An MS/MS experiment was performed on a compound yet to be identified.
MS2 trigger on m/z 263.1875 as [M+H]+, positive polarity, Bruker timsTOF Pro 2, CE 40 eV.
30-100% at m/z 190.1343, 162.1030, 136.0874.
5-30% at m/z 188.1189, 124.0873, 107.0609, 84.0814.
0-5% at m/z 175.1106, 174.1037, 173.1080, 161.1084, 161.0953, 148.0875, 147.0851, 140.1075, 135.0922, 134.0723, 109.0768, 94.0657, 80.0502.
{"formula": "C14H22N4O", "groups": "amide; aniline nitrogen; piperidine; pyrimidine", "smiles": "CCC(=O)NC1CCCN(c2ncc(C)c(C)n2)C1"}
